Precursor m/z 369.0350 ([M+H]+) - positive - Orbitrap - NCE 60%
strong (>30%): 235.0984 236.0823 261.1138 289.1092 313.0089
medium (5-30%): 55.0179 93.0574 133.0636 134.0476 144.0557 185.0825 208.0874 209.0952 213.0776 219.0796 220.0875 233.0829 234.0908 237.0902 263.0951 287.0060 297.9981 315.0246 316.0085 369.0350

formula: C17H13BrN4O
smiles: C=CC(=O)Nc1ccc2ncnc(Nc3cccc(Br)c3)c2c1
